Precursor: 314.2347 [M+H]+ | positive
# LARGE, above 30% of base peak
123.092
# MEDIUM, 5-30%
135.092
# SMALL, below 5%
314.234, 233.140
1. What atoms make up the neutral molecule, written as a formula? C18H27N5
2. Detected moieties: tertiary amine, pyridine, pyrrolidine, pyrazole
3. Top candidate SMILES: Cc1cccc(NCC2CCN(Cc3c(C)nn(C)c3C)C2)n1
4. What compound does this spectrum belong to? 6-methyl-N-({1-[(1,3,5-trimethyl-1H-pyrazol-4-yl)methyl]pyrrolidin-3-yl}methyl)pyridin-2-amine
5. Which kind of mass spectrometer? Bruker timsTOF Pro 2
6. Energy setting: 20 eV
7. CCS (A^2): 173.4
